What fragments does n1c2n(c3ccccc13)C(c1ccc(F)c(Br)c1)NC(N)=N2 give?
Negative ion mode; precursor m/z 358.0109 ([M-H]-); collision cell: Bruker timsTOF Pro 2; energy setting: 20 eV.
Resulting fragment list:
(358.0118, 51) = C15H10BrFN5-,
(315.9897, 12) = C14H8BrFN3-,
(157.0520, 38) = C8H5N4-,
(132.0568, 100)
